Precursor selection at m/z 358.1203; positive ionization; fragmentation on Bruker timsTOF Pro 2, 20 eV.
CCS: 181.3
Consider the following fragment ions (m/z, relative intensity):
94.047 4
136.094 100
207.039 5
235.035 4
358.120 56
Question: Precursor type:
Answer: [M+H]+
Question: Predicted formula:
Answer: C16H18F3N3OS
Question: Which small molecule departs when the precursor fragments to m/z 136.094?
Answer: C10H7FN2OS
Question: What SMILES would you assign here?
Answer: CCCN(CC(=O)Nc1nc(-c2ccc(F)cc2)cs1)CC(F)F
